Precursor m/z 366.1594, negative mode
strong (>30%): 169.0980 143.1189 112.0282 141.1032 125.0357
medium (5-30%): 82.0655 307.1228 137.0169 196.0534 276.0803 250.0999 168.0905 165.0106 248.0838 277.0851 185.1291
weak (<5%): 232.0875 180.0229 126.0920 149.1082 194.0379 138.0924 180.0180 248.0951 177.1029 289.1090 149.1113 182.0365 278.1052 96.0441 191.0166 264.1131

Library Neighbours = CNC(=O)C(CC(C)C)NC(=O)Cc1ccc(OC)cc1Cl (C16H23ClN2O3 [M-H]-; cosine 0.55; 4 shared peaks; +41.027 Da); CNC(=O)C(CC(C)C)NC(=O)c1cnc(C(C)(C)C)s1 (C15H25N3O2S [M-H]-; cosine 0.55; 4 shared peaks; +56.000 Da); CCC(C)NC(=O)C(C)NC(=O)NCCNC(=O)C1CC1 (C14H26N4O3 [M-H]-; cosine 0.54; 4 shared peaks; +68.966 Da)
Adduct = [M-H]-
Formula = C18H26ClN3O3
Smiles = C(CC(C)C)(NC(=O)CC(NC(C)=O)c1ccc(Cl)cc1)C(=O)NC
Instrument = Bruker timsTOF Pro 2
Collision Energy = 40 eV
Ccs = 189.8
